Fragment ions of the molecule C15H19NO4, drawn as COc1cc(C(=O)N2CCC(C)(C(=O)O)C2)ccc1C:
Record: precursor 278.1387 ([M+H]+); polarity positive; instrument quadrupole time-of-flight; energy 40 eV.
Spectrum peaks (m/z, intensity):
{"mzs": [77.0395,91.0548,93.0707,106.0417,121.0655,149.0607], "intensities": [9,49,3,6,42,100]}
Ion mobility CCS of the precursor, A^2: 164.2
